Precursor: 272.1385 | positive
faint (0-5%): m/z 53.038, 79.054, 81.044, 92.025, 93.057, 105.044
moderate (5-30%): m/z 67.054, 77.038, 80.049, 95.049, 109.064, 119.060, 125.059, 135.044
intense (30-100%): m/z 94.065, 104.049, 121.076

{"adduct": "[M+H]+", "candidate_formulas": "C7H21N5O4S (-0.7 ppm), C15H17N3O2 (-3.1 ppm), C8H22FN5S2 (+4.3 ppm); 9 CHNOPSFCl formulas within 5 ppm", "formula": "C15H17N3O2", "fragments": "121.076 C7H9N2+; 104.049 C7H6N+; 95.049 C6H7O+; 94.065 C6H8N+; 67.054 C5H7+", "rdbe": "9", "smiles": "COc1cccc(C(=O)NC2CCc3nc[nH]c3C2)c1", "instrument": "Orbitrap ID-X", "collision_energy": "NCE 60"}
